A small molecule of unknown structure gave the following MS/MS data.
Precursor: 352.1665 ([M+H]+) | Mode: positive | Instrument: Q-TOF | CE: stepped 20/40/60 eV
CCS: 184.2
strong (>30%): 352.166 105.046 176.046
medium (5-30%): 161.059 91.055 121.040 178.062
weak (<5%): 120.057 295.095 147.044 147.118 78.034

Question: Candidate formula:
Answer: C20H21N3O3
Question: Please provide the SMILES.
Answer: CCC(C)C(C(=O)OCc1nc(-c2cccnc2)no1)c1ccccc1
